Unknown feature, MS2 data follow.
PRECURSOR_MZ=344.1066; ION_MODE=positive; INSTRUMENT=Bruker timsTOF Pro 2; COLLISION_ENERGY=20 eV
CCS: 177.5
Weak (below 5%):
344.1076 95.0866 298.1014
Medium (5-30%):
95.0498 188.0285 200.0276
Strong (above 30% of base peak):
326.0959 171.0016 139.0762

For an [M+H]+ ion, the uncharged species has mass 344.1066 - 1.0073 = 343.0993 Da.
Taking C16H19ClFNO4 from the 76 candidates at 10 ppm (+1.9 ppm error, RDBE 7).
Subformula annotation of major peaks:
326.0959 C16H18ClFNO3+, loss of water (H2O)
298.1014 C15H18ClFNO2+, loss of formic acid (or H2O + CO) (CH2O2)
200.0276 C9H8ClFNO+, loss of C7H12O3
188.0285 C8H8ClFNO+, loss of C8H12O3
171.0016 C8H5ClFO+, loss of C8H15NO3
95.0866 C7H11+, loss of C9H9ClFNO4
Fragment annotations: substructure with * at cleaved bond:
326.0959 *C(=O)C(CNC(=O)c1cc(C)c(F)cc1Cl)C1CCOCC1
298.1014 *C(CNC(=O)c1cc(C)c(F)cc1Cl)C1CCOCC1
200.0276 *CNC(=O)c1cc(C)c(F)cc1Cl
188.0285 *NC(=O)c1cc(C)c(F)cc1Cl
This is 3-[(2-chloro-4-fluoro-5-methylphenyl)formamido]-2-(oxan-4-yl)propanoic acid (C16H19ClFNO4): Cc1cc(C(=O)NCC(C(=O)O)C2CCOCC2)c(Cl)cc1F
